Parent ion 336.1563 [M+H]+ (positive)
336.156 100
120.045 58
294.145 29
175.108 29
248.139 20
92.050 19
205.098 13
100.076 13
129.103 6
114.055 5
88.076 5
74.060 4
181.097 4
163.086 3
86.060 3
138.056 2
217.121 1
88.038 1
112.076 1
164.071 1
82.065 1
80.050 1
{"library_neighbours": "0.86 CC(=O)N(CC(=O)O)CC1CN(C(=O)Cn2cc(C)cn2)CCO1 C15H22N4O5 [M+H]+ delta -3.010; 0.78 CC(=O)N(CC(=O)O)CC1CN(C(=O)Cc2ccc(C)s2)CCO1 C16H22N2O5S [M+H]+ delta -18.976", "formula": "C16H21N3O5", "precursor_ion": "C16H22N3O5+", "fragments": "294.145 C14H20N3O4+, 248.139 C13H18N3O2+, 175.108 C7H15N2O3+, 120.045 C7H6NO+, 92.050 C6H6N+", "neutral_losses": "C2H2O (ketene) to 294.145", "diagnostic_ions": "100.076 = methylene-morpholinium", "smiles": "CC(=O)N(CC(=O)O)CC1CN(C(=O)Cc2cccnc2)CCO1", "name": "2-[N-({4-[2-(pyridin-3-yl)acetyl]morpholin-2-yl}methyl)acetamido]acetic acid", "instrument": "Bruker timsTOF Pro 2", "collision_energy": "stepped 20/40/60 eV", "ccs": "168.6"}
